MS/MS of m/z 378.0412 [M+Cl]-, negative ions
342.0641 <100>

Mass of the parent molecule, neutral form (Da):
343.0715
Formulas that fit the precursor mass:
C13H12F3N5OS (+1.0 ppm), C11H15ClN7O2P (+1.3 ppm), C10H20Cl2N5O2P (-4.0 ppm), C13H15FN3O5P (-4.5 ppm); 45 CHNOPSFCl formulas within 5 ppm
Suggest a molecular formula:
C13H12F3N5OS
Major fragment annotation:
342.0641 C13H11F3N5OS-
Deduced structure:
Cc1nnc(N2CC(NC(=O)c3ccc(C(F)(F)F)nc3)C2)s1
Which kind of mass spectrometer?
Orbitrap ID-X
Which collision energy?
NCE 20
